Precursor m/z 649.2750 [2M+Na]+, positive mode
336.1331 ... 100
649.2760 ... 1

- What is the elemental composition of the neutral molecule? C17H19N3O3
- Which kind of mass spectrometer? Bruker timsTOF Pro 2
- Collision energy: 20/40/60 eV combined
- CCS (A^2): 249.4
